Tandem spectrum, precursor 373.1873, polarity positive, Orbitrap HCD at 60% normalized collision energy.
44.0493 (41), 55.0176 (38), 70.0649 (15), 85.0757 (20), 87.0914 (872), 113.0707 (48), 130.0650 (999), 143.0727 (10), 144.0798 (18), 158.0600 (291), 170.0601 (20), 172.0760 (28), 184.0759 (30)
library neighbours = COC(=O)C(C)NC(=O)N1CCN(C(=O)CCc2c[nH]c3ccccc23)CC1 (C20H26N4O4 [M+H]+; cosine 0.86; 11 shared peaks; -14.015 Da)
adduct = [M+H]+
candidate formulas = C19H30ClFN2S (-0.5 ppm), C19H24N4O4 (+0.7 ppm), C16H33FO4S2 (-1.1 ppm); 37 CHNOPSFCl formulas within 5 ppm
formula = C19H24N4O4
fragments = 130.0650 C9H8N+; 113.0707 C5H9N2O+; 87.0914 C4H11N2+; 55.0176 C3H3O+; 44.0493 C2H6N+
diagnostic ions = 130.0650 = indolylmethyl (quinolinium)
class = Tryptamines and derivatives
smiles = O=C(O)CCNC(=O)N1CCN(C(=O)CCc2c[nH]c3ccccc23)CC1
name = N-({4-[3-(1H-indol-3-yl)propanoyl]piperazin-1-yl}carbonyl)-beta-alanine
